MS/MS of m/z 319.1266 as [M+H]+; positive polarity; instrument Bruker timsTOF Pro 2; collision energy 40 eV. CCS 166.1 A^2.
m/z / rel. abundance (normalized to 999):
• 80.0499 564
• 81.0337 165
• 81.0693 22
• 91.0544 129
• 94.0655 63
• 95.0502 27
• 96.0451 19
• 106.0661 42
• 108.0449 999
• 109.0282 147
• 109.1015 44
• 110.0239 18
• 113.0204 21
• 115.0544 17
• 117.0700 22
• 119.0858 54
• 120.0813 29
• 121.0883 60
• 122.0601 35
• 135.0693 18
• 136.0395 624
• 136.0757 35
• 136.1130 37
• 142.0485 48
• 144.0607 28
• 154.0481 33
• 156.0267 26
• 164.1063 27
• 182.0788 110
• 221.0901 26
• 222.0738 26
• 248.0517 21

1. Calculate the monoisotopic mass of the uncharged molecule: 318.1191
2. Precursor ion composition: C14H18F3N2O3+
3. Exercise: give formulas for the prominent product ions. 182.0788 C7H11F3NO+; 142.0485 C4H7F3NO+; 136.0395 C7H6NO2+; 109.0282 C6H5O2+; 108.0449 C6H6NO+; 94.0655 C6H8N+; 81.0337 C5H5O+; 80.0499 C5H6N+
4. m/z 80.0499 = C5H6N+
5. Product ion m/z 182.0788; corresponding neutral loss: C7H7NO2
6. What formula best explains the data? C14H17F3N2O3
7. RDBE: 6
8. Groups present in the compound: amide; morpholine; trifluoromethyl
9. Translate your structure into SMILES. CC1(C)CN(C(=O)c2ocnc2C2CC2)CC(C(F)(F)F)O1
